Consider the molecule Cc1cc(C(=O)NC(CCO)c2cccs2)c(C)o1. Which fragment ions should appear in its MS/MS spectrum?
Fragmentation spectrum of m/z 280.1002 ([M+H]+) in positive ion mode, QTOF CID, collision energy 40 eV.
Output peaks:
m/z 141.037 = 7 "C7H9OS+" / 140.072 = 5 "C7H10NO2+" / 123.045 = 14 "C7H7O2+" / 123.027 = 11 "C7H7S+" / 111.027 = 100 "C6H7S+" / 97.066 = 8 "C6H9O+" / 97.011 = 59 "C5H5S+" / 77.039 = 7 "C6H5+".
